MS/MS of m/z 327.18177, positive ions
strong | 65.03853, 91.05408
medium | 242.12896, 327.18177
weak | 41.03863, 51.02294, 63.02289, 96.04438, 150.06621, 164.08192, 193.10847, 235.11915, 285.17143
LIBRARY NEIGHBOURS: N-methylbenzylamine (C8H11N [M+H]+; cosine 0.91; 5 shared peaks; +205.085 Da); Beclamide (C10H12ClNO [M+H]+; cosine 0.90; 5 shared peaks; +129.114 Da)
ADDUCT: [M+H]+
NEUTRAL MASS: 326.1743
FORMULA: C18H22N4O2
SMILES: CC(=O)N1CCN(c2nc(C)cc(OCc3ccccc3)n2)CC1
INSTRUMENT: Orbitrap ID-X, MSn scans merged into one pseudo-MS2
COLLISION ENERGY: merged NCE 20/30/40/60
